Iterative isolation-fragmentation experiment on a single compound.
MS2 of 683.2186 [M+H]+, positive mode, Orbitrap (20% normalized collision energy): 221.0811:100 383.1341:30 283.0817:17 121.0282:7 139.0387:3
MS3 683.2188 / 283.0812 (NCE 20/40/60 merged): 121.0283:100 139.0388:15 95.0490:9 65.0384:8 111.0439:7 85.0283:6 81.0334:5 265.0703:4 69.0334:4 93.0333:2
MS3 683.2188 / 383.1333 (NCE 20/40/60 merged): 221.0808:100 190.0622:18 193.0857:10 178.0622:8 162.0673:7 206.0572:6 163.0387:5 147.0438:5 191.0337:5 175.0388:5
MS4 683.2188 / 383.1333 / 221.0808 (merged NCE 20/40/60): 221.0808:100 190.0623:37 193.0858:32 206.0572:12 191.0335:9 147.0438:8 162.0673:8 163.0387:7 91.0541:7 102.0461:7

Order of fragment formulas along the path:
C31H39O17+, minus C18H24O10 gives C13H15O7+
C31H39O17+, minus C13H16O8 gives C18H23O9+, minus C6H10O5 gives C12H13O4+
Neutral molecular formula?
C31H38O17
Q: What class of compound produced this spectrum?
Cinnamic acids and derivatives / Hydroxycinnamic acids and derivatives
Compound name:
Tenuifoliside A
Identify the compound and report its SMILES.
COc1cc(C=CC(=O)OC2C(O)C(CO)OC2(CO)OC2OC(COC(=O)c3ccc(O)cc3)C(O)C(O)C2O)cc(OC)c1OC
